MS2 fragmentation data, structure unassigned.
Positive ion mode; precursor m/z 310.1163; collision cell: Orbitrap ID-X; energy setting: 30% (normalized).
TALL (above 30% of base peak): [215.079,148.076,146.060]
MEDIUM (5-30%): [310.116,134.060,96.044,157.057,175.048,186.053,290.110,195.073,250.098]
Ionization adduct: [M+H]+
Which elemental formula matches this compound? C15H14F3N3O
Can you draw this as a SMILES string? FC(F)(F)c1cccnc1N1CC(COc2cccnc2)C1
